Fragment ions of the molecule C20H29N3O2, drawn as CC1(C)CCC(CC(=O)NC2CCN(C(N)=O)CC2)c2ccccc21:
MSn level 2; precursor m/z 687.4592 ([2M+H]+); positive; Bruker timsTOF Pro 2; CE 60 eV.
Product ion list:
84.0814 <3> (C5H10N+)
127.0873 <100> (C6H11N2O+)
144.1139 <8> (C6H14N3O+)
155.0821 <2> (C7H11N2O2+)
159.1179 <14> (C12H15+)
201.1272 <2> (C14H17O+)
327.2066 <9> (C20H27N2O2+)
CCS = 262.3
